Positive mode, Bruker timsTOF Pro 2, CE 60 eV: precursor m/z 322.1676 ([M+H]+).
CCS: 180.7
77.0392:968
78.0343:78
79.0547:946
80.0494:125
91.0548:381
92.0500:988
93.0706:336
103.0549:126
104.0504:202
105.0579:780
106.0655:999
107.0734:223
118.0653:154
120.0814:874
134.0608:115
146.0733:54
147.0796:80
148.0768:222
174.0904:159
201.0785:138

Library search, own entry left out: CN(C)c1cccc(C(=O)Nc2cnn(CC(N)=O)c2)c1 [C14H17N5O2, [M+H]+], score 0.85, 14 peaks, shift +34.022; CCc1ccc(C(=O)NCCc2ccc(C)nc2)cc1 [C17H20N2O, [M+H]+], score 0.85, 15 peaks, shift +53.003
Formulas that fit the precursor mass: C18H19N5O (+4.2 ppm), C10H20F5N5O (+4.7 ppm), C10H23N7O3S (+6.3 ppm); 25 CHNOPSFCl formulas within 10 ppm
So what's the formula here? C18H19N5O
Fragment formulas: 120.0814 C8H10N+, 107.0734 C7H9N+, 106.0655 C7H8N+, 105.0579 C7H7N+, 92.0500 C6H6N+, 91.0548 C7H7+, 79.0547 C6H7+, 77.0392 C6H5+
Characteristic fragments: 77.0392 = phenyl
Present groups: amide; benzene ring; pyridine
Structure, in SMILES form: CC(C)c1ccc(C(=O)Nc2cccc(-c3ncn(C)n3)c2)cn1
